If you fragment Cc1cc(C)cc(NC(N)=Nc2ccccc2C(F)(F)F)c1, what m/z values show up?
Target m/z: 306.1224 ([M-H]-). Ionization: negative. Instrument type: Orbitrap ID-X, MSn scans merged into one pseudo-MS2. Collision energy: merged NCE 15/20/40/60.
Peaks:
[306.1209:9] [C16H15F3N3-],
[185.0328:30] [C8H4F3N2-],
[165.0268:3] [C8H3F2N2-],
[160.0377:13],
[145.0769:100] [C9H9N2-],
[145.0206:2] [C8H2FN2-],
[144.0692:6] [C9H8N2-],
[125.0144:4],
[98.0035:3] [C7N-],
[41.0143:17] [CHN2-]
